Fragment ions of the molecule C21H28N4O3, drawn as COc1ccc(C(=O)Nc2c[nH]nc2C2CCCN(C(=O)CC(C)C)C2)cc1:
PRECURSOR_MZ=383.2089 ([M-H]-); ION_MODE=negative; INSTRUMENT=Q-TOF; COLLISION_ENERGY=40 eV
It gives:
299.1511 100 C16H19N4O2-
282.1250 16 C16H16N3O2-
283.1200 12 C15H15N4O2-
284.1271 9
228.0780 8 C12H10N3O2-
270.1242 6 C15H16N3O2-
191.0939 6 C9H11N4O-
215.0701 5
CCS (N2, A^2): 207.2
